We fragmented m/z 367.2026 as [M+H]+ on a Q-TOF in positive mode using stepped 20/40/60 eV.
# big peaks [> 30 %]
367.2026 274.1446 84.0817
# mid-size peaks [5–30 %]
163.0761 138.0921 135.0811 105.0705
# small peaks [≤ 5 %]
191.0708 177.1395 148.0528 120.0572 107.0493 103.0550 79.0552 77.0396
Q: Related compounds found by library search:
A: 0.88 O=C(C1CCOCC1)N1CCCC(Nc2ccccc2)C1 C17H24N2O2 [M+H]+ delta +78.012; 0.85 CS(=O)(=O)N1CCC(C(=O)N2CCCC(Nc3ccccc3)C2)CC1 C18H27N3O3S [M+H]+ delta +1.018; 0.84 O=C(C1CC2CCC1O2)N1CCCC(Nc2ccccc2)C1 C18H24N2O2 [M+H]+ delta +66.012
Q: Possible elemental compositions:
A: C16H32Cl2N4O (0.0 ppm), C22H26N2O3 (+2.7 ppm), C17H35ClN2S2 (+6.3 ppm), C15H31FN4OS2 (+8.2 ppm); 49 CHNOPSFCl formulas within 10 ppm
Q: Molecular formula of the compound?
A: C22H26N2O3
Q: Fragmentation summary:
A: 274.1446 C16H20NO3+; 163.0761 C10H11O2+; 84.0817 C5H10N+
Q: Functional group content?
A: amide; methoxy; aniline nitrogen; benzene ring; piperidine
Q: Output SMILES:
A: COc1ccc2c(c1)CC(C(=O)N1CCCC(Nc3ccccc3)C1)CO2
